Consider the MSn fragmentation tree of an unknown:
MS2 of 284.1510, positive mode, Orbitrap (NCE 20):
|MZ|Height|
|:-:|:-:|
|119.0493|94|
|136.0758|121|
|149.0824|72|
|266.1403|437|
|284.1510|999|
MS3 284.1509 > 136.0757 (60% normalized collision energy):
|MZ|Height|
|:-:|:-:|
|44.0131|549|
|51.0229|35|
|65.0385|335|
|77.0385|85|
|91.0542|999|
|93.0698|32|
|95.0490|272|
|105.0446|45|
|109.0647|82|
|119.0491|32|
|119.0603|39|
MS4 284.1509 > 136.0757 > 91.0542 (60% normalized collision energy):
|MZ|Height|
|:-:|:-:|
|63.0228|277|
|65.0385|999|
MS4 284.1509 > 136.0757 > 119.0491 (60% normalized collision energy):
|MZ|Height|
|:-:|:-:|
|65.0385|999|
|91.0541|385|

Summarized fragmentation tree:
C15H18N5O+ -(C7H8N4)-> C8H10NO+ -(CH3NO)-> C7H7+
C15H18N5O+ -(C7H8N4)-> C8H10NO+ -(H3N)-> C8H7O+
1. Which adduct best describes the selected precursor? [M+H]+
2. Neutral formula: C15H17N5O
3. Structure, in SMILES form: CCc1nn(C)c2n[nH]c(NC(=O)c3ccc(C)cc3)c12
